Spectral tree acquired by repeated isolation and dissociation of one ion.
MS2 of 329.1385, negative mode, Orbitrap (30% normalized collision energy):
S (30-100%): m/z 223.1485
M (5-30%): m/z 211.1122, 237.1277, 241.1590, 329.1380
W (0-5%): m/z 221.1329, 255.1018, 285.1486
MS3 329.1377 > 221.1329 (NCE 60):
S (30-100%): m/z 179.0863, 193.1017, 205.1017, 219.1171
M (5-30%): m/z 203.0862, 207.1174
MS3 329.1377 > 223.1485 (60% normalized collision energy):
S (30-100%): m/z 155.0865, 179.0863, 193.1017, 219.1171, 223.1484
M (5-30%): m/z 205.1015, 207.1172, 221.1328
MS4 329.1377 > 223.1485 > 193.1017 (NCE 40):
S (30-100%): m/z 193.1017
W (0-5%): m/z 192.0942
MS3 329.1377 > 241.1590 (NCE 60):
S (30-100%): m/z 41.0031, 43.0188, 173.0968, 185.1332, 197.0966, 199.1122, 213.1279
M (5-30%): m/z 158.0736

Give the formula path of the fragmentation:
C19H21O5- -(C2H4O5)-> C17H17-
C19H21O5- -(C2H2O5)-> C17H19- -(C2H6)-> C15H13-
C19H21O5- -(C2O4)-> C17H21O-
Precursor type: [M-H]-. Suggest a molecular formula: C19H22O5. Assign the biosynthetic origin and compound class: Terpenoids; Diterpenoids; Gibberellins. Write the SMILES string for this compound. C=C1CC23CC1CCC2C12C=CC(O)C(C)(C(=O)O1)C2C3C(=O)O. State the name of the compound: Gibberellin A7. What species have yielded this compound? Fusarium fujikuroi, Pseudotsuga menziesii.
